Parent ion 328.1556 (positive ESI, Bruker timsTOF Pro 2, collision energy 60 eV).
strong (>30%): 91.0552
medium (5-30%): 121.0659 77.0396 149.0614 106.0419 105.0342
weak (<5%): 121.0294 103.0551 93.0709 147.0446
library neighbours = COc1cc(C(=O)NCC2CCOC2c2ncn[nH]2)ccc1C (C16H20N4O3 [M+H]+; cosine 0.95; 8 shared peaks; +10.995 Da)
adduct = [M+H]+
formula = C19H21NO4
precursor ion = C19H22NO4+
rdbe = 10
name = N-[(2,3-dihydro-1,4-benzodioxin-2-yl)methyl]-3-methoxy-N,4-dimethylbenzamide
smiles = COc1cc(C(=O)N(C)CC2COc3ccccc3O2)ccc1C
